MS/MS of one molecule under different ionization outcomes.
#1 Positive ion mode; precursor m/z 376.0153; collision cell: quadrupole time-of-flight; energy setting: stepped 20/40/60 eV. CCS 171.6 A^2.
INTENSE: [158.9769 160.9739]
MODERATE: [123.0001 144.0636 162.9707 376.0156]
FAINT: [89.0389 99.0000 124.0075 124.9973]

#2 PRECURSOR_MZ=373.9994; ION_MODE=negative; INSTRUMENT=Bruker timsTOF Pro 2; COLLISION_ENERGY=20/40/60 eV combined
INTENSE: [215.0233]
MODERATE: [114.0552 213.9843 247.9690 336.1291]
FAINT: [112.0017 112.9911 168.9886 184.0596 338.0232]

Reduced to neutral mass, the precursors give 375.0080 from 376.0153 as [M+H]+, 375.0067 from 373.9994 as [M-H]-.
Formula	C13H14Cl2F3NO2S
Fragments	from the [M-H]- precursor, 338.0232 C13H12ClF3NO2S-, 184.0596 C6H9F3NO2-, 168.9886 C8H6ClS-, 114.0552 C5H8NO2-
Smiles	N(CCC(O)C(F)(F)F)C(=O)CSCc1ccc(Cl)cc1Cl
